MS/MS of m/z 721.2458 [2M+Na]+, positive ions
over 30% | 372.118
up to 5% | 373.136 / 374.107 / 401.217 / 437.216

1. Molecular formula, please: C14H21F2N3O3S
2. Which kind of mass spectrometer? Bruker timsTOF Pro 2
3. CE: 20 eV
4. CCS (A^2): 264.6
